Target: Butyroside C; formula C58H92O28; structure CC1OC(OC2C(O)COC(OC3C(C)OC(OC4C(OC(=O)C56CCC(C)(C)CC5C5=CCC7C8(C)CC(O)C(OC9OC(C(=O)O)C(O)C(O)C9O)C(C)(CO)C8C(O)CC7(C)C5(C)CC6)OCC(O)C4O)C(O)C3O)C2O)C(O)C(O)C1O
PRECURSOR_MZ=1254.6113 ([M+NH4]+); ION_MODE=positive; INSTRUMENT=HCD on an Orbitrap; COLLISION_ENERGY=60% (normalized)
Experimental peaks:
133.1009: 100; 145.1009: 97; 83.0489: 89 <C5H7O+>; 119.0854: 87; 105.0698: 84; 85.0282: 77 <C4H5O2+>; 157.1014: 77
